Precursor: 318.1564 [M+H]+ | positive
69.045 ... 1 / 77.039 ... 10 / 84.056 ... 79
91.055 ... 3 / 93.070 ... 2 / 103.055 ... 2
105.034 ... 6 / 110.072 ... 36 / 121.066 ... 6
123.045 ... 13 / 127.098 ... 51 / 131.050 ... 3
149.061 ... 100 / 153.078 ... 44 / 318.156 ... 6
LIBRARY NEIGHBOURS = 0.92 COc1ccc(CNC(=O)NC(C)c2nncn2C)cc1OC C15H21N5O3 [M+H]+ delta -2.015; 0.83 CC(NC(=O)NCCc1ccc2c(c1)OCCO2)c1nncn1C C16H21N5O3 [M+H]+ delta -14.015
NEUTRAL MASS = 317.1488
CANDIDATE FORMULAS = C15H19N5O3 (+1.1 ppm), C12H23ClF3N3O (+3.0 ppm), C10H20ClN9O (+3.8 ppm), C14H24ClN3O3 (-4.7 ppm), C12H23N5O3S (-9.6 ppm); 31 CHNOPSFCl formulas within 10 ppm
FORMULA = C15H19N5O3
FRAGMENTS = 153.078 C6H9N4O+, 149.061 C9H9O2+, 127.098 C5H11N4+, 110.072 C5H8N3+, 84.056 C3H6N3+
SMILES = CC(NC(=O)NCc1ccc2c(c1)OCCO2)c1nncn1C
INSTRUMENT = Bruker timsTOF Pro 2
COLLISION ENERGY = 20/40/60 eV combined
CCS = 172.4
